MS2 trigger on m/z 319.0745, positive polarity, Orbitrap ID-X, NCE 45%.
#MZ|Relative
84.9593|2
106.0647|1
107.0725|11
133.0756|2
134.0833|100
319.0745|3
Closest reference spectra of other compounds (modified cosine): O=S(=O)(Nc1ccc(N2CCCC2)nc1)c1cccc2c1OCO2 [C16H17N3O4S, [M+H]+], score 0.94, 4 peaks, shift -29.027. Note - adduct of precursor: [M+H]+. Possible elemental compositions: C15H14N2O4S (-0.6 ppm), C15H20ClFS2 (-2.1 ppm), C15H12ClFN4O (-3.6 ppm); 40 CHNOPSFCl formulas within 5 ppm. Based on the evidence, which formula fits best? C15H14N2O4S. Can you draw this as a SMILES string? O=S(=O)(Nc1cnc2c(c1)CCC2)c1cccc2c1OCO2.
